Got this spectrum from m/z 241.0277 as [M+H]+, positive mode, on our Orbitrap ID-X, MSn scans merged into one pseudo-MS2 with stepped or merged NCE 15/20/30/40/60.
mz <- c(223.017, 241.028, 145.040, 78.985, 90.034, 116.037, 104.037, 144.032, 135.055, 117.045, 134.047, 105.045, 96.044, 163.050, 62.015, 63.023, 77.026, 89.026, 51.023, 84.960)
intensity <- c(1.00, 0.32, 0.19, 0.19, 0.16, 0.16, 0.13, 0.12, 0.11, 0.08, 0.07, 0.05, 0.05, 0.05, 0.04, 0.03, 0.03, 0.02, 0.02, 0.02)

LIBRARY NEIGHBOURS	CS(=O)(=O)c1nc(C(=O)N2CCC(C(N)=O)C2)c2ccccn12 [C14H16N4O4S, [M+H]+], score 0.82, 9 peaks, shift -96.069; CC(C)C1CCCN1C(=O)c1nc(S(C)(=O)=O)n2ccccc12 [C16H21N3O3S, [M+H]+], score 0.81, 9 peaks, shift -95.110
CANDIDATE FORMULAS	C9H8N2O4S (-0.2 ppm), C8H10ClFO5 (+1.4 ppm), C7H10FO6P (+2.2 ppm), C9H6ClFN4O (-4.1 ppm), C6H9FN2O5S (-5.0 ppm); 13 CHNOPSFCl formulas within 5 ppm
FORMULA	C9H8N2O4S
FRAGMENTS	223.017 C9H7N2O3S+, 145.040 C8H5N2O+, 78.985 CH3O2S+
RDBE	7
SMILES	CS(=O)(=O)c1nc(C(=O)O)c2ccccn12
